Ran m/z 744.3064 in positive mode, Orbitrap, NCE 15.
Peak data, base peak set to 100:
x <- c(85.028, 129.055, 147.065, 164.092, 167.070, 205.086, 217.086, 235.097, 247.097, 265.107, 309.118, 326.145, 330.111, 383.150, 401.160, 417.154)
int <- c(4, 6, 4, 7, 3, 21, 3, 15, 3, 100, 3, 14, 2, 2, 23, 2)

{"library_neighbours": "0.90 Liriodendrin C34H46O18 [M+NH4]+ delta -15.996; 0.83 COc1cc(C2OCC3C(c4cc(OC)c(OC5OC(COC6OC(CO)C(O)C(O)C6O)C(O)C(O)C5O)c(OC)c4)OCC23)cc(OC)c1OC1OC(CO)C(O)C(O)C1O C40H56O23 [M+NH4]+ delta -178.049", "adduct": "[M+NH4]+", "formula": "C34H46O17", "precursor_ion": "C34H50NO17+", "fragments": "401.160 C22H25O7+; 265.107 C14H17O5+; 235.097 C13H15O4+; 205.086 C12H13O3+; 129.055 C6H9O3+", "smiles": "COc1cc(C2OCC3C(c4cc(OC)c(OC5OC(CO)C(O)C(O)C5OC5OC(C)C(O)C(O)C5O)c(OC)c4)OCC23)cc(OC)c1O"}
